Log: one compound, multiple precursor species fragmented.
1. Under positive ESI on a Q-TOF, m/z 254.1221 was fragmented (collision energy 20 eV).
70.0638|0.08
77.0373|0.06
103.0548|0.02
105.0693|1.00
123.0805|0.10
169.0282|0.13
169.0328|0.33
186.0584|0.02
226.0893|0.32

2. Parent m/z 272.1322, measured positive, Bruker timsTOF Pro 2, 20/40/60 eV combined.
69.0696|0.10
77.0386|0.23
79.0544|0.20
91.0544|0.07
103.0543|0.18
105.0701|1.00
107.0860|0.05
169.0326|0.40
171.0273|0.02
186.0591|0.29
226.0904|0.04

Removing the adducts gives 271.1254 from 254.1221 as [M+H-H2O]+; 271.1249 from 272.1322 as [M+H]+.
Which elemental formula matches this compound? C13H21NO3S. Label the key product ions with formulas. from the [M+H-H2O]+ precursor, 226.0893 C11H16NO2S+, 169.0328 C8H9O2S+, 105.0693 C8H9+, 77.0373 C6H5+, 70.0638 C4H8N+. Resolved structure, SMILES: CCC(CCO)NS(=O)(=O)c1cc(C)ccc1C.
